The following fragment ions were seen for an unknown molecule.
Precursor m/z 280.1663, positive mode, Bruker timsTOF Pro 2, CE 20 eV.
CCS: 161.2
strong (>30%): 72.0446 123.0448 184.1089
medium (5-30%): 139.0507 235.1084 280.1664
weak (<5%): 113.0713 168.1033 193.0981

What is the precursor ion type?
[M+H]+
Monoisotopic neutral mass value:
279.1583
Annotated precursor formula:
C14H22N3O3+
Formula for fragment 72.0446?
C3H6NO+
What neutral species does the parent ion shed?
C2H7N (dimethylamine or ethylamine) to 235.1084
Assigned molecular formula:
C14H21N3O3
Number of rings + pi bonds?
6
Top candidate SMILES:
CCc1ccc(C(=O)N2CCN(C(=O)N(C)C)CC2)o1
